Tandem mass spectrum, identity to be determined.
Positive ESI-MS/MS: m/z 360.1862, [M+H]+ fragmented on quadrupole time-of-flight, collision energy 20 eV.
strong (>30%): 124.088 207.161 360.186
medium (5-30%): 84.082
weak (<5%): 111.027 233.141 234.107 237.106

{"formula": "C18H25N5OS", "smiles": "Cc1csc(CNC(=O)N2CCCCC2c2nnc3n2CCCC3)c1"}
